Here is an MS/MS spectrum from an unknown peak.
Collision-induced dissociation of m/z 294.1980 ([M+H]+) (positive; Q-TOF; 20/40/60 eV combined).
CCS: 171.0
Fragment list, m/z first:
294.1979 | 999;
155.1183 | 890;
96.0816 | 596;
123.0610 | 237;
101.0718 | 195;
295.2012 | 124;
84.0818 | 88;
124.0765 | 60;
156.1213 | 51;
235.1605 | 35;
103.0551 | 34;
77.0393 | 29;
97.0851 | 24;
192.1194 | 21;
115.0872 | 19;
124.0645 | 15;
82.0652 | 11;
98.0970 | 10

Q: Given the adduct [M+H]+, what is the neutral mass? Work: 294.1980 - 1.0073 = 293.1907 Da.
9 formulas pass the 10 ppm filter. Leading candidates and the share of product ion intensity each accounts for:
C16H24FN3O +1.3 ppm, 92%
C13H25F2N3O2 -2.6 ppm, 75%
C9H21F2N9 +6.6 ppm, 68%
C11H27N5O2S +7.4 ppm, 76%
m/z 123.0610: C8H8F+ (C16H24FN3O); unassigned (C11H27N5O2S).
Consensus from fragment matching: C16H24FN3O (+1.3 ppm error, RDBE 6).
Fragments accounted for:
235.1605 C14H20FN2+, loss of C2H5NO
155.1183 C8H15N2O+, loss of C8H10FN
124.0765 C7H10NO+, loss of C9H15FN2
123.0610 C8H8F+, loss of C8H17N3O
101.0718 C4H9N2O+, loss of C12H16FN
96.0816 C6H10N+, loss of C10H15FN2O
84.0818 C5H10N+, loss of C11H15FN2O; tetrahydropyridinium (piperidine type)
Pieces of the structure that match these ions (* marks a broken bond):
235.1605 *CN1CCC(NCc2ccc(C)c(F)c2)CC1
155.1183 *C1CCN(CC(=O)NC)CC1
124.0765 *C(=O)CN1CCC(*)CC1
123.0610 *Cc1ccc(C)c(F)c1
What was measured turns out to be CNC(=O)CN1CCC(NCc2ccc(C)c(F)c2)CC1, i.e. C16H24FN3O.
